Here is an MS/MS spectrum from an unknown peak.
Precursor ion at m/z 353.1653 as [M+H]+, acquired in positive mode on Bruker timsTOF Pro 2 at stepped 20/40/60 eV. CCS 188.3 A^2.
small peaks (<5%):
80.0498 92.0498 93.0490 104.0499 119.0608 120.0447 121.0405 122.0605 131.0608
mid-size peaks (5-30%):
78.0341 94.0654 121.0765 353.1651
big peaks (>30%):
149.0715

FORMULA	C16H24N4O3S
SMILES	CN(C)c1ncccc1C(=O)N1CC(S(=O)(=O)NC2CCCC2)C1
